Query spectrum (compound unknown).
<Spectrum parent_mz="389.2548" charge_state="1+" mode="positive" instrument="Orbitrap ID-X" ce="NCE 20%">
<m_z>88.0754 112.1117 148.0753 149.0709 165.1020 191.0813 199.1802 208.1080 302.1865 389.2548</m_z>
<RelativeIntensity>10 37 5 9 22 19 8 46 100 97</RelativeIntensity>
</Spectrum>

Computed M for [M+H]+: 389.2548 - 1.0073 = 388.2475
Entry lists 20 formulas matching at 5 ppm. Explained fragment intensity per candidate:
C21H32N4O3 +0.2 ppm, 100%
C14H32N10OS -1.6 ppm, 100%
C16H33ClN8O +2.4 ppm, 95%
C15H33N8O2P +2.9 ppm, 92%
Tie-break: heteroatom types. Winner C21H32N4O3 (+0.2 ppm, RDBE 8); runner-up C14H32N10OS needs more element kinds.
Fragment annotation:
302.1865 C17H24N3O2+, loss of morpholine (C4H9NO)
208.1080 C10H14N3O2+, loss of C11H19NO
199.1802 C11H23N2O+, loss of C10H10N2O2
191.0813 C10H11N2O2+, loss of C11H22N2O
165.1020 C9H13N2O+, loss of C12H20N2O2
149.0709 C8H9N2O+, loss of C13H24N2O2
148.0753 C9H10NO+, loss of C12H23N3O2
112.1117 C7H14N+, loss of C14H19N3O3
88.0754 C4H10NO+, loss of C17H23N3O2
Correct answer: CC(=O)Nc1cccc(CNC(=O)NCC2(N3CCOCC3)CCCCC2)c1 with formula C21H32N4O3
